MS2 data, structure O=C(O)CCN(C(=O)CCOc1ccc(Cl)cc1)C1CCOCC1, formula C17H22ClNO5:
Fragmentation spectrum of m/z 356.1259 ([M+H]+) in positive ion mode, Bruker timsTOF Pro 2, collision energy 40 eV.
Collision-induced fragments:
m/z 141.011 | 100 = C7H6ClO+ / 174.114 | 56 = C8H16NO3+ / 183.022 | 46 / 114.092 | 43 = C6H12NO+ / 102.056 | 24 = C4H8NO2+ / 84.044 | 23 = C4H6NO+ / 90.055 | 19 = C3H8NO2+ / 67.054 | 13 = C5H7+ / 113.018 | 13 = C6H6Cl+ / 83.049 | 11 = C5H7O+ / 72.045 | 10 = C3H6NO+ / 196.061 | 9 = C9H10NO4+ / 85.065 | 8 = C5H9O+ / 153.017 | 8 = C7H5O4+ / 111.001 | 7 = C6H4Cl+ / 70.065 | 7 = C4H8N+
